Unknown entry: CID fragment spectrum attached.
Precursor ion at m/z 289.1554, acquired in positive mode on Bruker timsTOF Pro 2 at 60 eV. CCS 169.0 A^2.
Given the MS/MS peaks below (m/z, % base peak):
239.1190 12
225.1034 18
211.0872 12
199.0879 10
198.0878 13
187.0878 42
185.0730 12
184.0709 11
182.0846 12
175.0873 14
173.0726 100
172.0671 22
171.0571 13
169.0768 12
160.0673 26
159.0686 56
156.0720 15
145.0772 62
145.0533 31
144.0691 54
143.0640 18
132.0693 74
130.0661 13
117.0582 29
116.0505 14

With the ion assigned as [M+H]+, the free molecule has mass 289.1554 - 1.0073 = 288.1481.
10 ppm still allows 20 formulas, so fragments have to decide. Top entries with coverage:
C7H22FN6O3P +2.2 ppm, 67%
C16H20N2O3 +2.5 ppm, 79%
C14H17FN6 -6.1 ppm, 64%
C10H21N6O2P +6.1 ppm, 65%
C9H17FN8O2 +7.9 ppm, 72%
Formula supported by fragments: C16H20N2O3, +2.5 ppm, RDBE 8.
Sub-formulas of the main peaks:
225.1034 C14H13N2O+, loss of C2H8O2
187.0878 C11H11N2O+, loss of C5H10O2
173.0726 C10H9N2O+, loss of C6H12O2
159.0686 C10H9NO+, loss of C6H12NO2
145.0772 C9H9N2+, loss of C7H12O3
145.0533 C9H7NO+, loss of C7H14NO2
144.0691 C9H8N2+, loss of C7H13O3
132.0693 C8H8N2+, loss of C8H13O3
117.0582 C8H7N+, loss of C8H14NO3
Record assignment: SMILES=COc1ccc2nccc(NCC3(O)CCOCC3)c2c1; formula=C16H20N2O3
